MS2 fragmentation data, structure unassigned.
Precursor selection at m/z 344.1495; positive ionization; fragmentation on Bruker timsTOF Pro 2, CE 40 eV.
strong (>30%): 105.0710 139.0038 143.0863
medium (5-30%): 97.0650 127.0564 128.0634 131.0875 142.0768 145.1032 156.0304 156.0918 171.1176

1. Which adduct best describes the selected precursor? [M+H]+
2. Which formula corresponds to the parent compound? C19H21NO5
3. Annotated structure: Cc1ccccc1C1(CNC(=O)c2ccc(C(=O)O)o2)CCOCC1
4. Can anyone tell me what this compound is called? 5-({[4-(2-methylphenyl)oxan-4-yl]methyl}carbamoyl)furan-2-carboxylic acid
